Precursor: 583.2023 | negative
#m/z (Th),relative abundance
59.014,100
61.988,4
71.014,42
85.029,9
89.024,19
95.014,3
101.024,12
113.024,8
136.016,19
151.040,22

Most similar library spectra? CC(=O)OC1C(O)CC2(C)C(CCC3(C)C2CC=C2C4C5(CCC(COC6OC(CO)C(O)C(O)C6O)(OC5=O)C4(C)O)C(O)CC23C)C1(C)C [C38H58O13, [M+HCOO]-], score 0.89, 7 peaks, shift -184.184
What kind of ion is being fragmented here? [M+HCOO]-
Monoisotopic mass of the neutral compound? 538.2050
Proposed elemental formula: C26H34O12
What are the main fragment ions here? 151.040 C8H7O3-, 136.016 C7H4O3-, 89.024 C3H5O3-, 71.014 C3H3O2-, 59.014 C2H3O2-
Ring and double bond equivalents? 10
Candidate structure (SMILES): COc1cc(C2OCC(C(OC3OC(CO)C(O)C(O)C3O)c3ccc(O)c(OC)c3)C2CO)ccc1O
State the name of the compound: Tanegoside (Not validated)
Which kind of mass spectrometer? Orbitrap ID-X
Energy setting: NCE 60%
